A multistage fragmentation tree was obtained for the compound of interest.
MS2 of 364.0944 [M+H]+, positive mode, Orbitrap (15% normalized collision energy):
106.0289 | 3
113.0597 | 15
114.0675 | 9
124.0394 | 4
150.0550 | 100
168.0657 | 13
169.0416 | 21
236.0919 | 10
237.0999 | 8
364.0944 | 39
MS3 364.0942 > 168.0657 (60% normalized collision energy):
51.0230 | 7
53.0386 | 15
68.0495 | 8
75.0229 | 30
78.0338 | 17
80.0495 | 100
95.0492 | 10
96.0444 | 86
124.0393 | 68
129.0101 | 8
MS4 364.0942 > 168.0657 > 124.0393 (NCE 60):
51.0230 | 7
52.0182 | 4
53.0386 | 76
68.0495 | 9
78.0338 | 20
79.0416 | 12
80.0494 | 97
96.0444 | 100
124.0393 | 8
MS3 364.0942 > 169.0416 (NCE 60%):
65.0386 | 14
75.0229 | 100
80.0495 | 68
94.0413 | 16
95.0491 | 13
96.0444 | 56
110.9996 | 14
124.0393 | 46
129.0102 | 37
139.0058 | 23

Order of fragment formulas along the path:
C18H19ClNO5+ -(C10H9ClO2)-> C8H10NO3+ -(C2H4O)-> C6H6NO2+
C18H19ClNO5+ -(C9H9NO4)-> C9H10ClO+
Q: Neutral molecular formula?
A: C18H18ClNO5
Q: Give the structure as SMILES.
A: CC(C)(Oc1ccc(Cl)cc1)C(=O)OCCOC(=O)c1cccnc1
Q: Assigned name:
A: Etofibrate
